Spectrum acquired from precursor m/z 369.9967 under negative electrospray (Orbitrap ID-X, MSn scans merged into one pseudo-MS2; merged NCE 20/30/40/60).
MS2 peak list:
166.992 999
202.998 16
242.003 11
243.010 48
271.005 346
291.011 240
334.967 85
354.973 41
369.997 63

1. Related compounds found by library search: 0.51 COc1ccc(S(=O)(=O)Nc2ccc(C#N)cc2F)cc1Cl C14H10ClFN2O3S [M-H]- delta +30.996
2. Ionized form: [M-H]-
3. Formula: C13H7F6NO3S
4. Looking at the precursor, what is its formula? C13H6F6NO3S-
5. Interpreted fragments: 354.973 C12H3F6NO3S-; 334.967 C12H2F5NO3S-
6. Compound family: Benzene and substituted derivatives / Sulfanilides
7. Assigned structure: COc1ccc(NS(=O)(=O)c2c(F)c(F)c(F)c(F)c2F)cc1F
8. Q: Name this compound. Batabulin
